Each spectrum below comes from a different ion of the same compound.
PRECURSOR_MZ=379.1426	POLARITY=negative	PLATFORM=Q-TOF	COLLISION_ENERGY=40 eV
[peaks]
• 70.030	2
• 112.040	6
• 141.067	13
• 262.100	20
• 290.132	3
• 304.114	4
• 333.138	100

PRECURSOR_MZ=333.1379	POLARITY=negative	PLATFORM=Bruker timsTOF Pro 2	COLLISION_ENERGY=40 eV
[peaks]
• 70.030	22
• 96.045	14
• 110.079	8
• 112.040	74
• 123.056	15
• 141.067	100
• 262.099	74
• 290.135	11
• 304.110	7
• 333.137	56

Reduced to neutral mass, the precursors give 334.1444 from 379.1426 as [M+HCOO]-, 334.1452 from 333.1379 as [M-H]-.
Elemental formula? C18H23ClN2O2. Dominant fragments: from the [M+HCOO]- precursor, 333.138 C18H22ClN2O2-; 304.114 C17H19ClNO2-; 262.100 C15H17ClNO-; 141.067 C6H9N2O2-; 112.040 C5H6NO2-. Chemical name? N-[3-(3-chlorophenyl)cyclohexyl]-6-oxopiperidine-3-carboxamide. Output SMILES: O=C1CCC(C(=O)NC2CCCC(c3cccc(Cl)c3)C2)CN1.
